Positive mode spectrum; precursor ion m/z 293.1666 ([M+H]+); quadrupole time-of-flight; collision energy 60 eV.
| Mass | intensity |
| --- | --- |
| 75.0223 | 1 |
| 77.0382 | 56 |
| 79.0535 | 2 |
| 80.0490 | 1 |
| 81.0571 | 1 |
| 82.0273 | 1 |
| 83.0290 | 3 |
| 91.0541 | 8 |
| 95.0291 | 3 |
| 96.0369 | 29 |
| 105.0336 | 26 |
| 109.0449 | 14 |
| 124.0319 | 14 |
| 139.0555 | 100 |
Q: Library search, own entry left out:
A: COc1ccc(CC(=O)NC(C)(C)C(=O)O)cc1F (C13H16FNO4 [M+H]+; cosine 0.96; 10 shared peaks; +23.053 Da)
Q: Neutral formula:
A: C16H21FN2O2
Q: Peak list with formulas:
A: 139.0555 C8H8FO+; 109.0449 C7H6F+; 105.0336 C7H5O+; 96.0369 C6H5F+; 77.0382 C6H5+
Q: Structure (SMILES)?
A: COc1ccc(CN(C)C(=O)C2CC3CNCC32)cc1F
Q: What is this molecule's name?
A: rac-(1R,5R,6R)-N-[(3-fluoro-4-methoxyphenyl)methyl]-N-methyl-3-azabicyclo[3.2.0]heptane-6-carboxamide
